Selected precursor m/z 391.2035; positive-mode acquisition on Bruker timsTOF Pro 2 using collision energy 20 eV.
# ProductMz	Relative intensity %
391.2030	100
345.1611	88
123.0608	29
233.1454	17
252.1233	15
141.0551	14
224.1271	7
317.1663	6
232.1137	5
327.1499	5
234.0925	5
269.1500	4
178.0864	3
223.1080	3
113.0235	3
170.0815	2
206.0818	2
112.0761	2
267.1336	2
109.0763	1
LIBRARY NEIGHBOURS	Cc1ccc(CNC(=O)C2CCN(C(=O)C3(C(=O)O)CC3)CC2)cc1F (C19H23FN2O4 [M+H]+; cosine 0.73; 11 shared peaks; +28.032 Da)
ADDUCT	[M+H]+
FORMULA	C21H27FN2O4
FRAGMENTS	345.1611 C19H22FN2O3+, 317.1663 C18H22FN2O2+, 252.1233 C13H18NO4+, 233.1454 C14H18FN2+, 232.1137 C14H15FNO+, 224.1271 C12H18NO3+, 141.0551 C7H9O3+, 123.0608 C8H8F+
NEUTRAL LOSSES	C2H6O (ethanol) to 345.1611
NAME	ethyl 1-(4-{[(3-fluoro-4-methylphenyl)methyl]carbamoyl}piperidine-1-carbonyl)cyclopropane-1-carboxylate
SMILES	O=C(N1CCC(C(=O)NCc2ccc(C)c(F)c2)CC1)C1(C(=O)OCC)CC1
